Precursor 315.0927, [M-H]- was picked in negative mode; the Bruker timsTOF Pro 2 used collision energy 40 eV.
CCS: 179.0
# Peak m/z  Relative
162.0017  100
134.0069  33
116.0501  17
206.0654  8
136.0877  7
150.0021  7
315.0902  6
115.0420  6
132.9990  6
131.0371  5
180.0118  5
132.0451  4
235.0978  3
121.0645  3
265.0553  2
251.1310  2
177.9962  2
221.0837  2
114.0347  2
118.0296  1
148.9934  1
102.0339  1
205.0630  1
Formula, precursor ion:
C15H15N4O2S-
What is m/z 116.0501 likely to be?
C8H6N-
Empirical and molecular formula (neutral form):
C15H16N4O2S
Rings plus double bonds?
10
Substructures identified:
nitrile; sulfonamide; benzene ring; pyridine
Structure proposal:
Cc1ccc(C#N)cc1S(=O)(=O)Nc1cccnc1N(C)C
